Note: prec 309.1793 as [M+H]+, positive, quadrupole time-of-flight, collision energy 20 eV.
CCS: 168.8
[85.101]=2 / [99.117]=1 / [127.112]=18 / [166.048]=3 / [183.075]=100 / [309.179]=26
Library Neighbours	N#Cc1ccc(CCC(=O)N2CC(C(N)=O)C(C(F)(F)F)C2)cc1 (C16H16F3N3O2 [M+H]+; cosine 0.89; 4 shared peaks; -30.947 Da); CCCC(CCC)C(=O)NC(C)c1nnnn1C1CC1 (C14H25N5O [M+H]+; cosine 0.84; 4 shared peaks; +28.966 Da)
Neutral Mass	308.1712
Formula	C14H23F3N2O2
Precursor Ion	C14H24F3N2O2+
Smiles	CC(CC(=O)N1CC(C(N)=O)C(C(F)(F)F)C1)C(C)(C)C
